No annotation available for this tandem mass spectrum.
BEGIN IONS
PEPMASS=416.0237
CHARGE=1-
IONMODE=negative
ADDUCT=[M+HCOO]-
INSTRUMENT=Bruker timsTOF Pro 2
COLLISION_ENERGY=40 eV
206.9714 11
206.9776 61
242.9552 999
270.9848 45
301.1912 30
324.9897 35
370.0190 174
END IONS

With [M+HCOO]- as the ion type, we get M = 416.0237 - 44.9982 = 371.0255.
Within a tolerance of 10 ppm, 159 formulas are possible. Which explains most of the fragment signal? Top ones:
C11H14ClNO11 -0.1 ppm, 98%
C10H14NO12P +0.4 ppm, 98%
C15H15Cl2N3O2S -1.9 ppm, 95%
Product-ion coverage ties C15H15Cl2N3O2S with C11H14ClNO11; formula assigned as C15H15Cl2N3O2S (-1.9 ppm, RDBE 9).
Working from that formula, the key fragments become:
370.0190 C15H14Cl2N3O2S-, loss of formic acid from the adduct (CH2O2)
242.9552 C9H5Cl2N2S-, loss of C7H11NO4
Substructures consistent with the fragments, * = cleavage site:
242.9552 *N(*)c1nc(-c2cccc(Cl)c2Cl)cs1
The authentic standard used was 1-[4-(2,3-dichlorophenyl)-1,3-thiazol-2-yl]-4-hydroxypiperidine-4-carboxamide, C15H15Cl2N3O2S, SMILES NC(=O)C1(O)CCN(c2nc(-c3cccc(Cl)c3Cl)cs2)CC1.
